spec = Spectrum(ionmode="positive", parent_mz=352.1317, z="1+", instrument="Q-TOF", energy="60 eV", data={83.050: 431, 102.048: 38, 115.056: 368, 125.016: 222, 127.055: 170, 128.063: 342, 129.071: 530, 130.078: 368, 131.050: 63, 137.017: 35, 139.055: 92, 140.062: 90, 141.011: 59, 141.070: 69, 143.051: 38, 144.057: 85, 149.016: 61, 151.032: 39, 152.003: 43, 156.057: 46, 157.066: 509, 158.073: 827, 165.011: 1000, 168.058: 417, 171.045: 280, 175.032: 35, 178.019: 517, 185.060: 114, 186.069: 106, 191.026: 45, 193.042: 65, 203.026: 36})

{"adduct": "[M+H]+", "precursor_ion": "C18H23ClNO4+", "diagnostic_ions": "125.016 = chlorobenzyl", "formula": "C18H22ClNO4", "rdbe": "8", "smiles": "COC1(CNC(=O)C2CC23CCOc2ccc(Cl)cc23)CCOC1"}
